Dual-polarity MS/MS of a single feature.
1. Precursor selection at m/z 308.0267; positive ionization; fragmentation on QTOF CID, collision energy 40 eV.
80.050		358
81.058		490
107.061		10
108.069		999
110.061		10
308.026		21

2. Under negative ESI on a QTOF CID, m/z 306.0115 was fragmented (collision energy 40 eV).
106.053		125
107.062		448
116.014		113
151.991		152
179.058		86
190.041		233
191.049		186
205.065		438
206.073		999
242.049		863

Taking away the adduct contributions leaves 307.0194 from 308.0267 as [M+H]+; 307.0188 from 306.0115 as [M-H]-.
1. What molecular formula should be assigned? C13H10ClN3O2S
2. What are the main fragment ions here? from the [M+H]+ precursor, 108.069 C6H8N2+; 80.050 C5H6N+
3. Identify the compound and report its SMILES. Cc1cc(NS(=O)(=O)c2ccc(C#N)c(Cl)c2)ccn1
